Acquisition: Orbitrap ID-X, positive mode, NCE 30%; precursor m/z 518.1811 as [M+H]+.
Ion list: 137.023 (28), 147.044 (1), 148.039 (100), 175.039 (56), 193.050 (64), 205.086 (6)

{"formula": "C29H27NO8", "smiles": "O=C(O)CCc1cc(C(=O)c2ccc(OC3CCCC3)cc2O)ccc1OCc1ccc2c(=O)[nH]oc2c1"}
